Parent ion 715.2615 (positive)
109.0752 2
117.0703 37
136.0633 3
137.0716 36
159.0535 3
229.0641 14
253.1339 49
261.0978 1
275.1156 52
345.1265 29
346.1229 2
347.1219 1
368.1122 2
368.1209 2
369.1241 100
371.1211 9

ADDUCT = [2M+Na]+
NEUTRAL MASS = 346.1351
FORMULA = C18H22N2O3S
GROUPS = methoxy; aniline nitrogen; sulfonamide; benzene ring
SMILES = CCS(=O)(=O)Nc1ccc(NC2CCc3ccccc32)cc1OC
INSTRUMENT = Bruker timsTOF Pro 2
COLLISION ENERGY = stepped 20/40/60 eV
CCS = 263.4
